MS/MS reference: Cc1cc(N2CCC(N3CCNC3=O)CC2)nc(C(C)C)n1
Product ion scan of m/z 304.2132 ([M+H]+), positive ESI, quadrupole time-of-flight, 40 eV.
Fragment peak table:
125.072 = 25 [C6H9N2O+]; 152.119 = 13 [C8H14N3+]; 153.103 = 9 [C8H13N2O+]; 164.119 = 100 [C9H14N3+]; 190.135 = 11 [C11H16N3+]; 218.166 = 68 [C13H20N3+]; 288.183 = 4 [C15H22N5O+]; 304.214 = 68 [C16H26N5O+]
